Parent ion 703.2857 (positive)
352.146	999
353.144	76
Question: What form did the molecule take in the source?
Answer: [2M+H]+
Question: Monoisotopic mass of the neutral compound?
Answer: 351.1383
Question: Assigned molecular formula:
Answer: C20H18FN3O2
Question: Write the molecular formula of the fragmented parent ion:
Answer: C40H37F2N6O4+
Question: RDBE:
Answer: 13
Question: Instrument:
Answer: Bruker timsTOF Pro 2
Question: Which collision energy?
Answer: 20 eV
Question: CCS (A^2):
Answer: 262.3
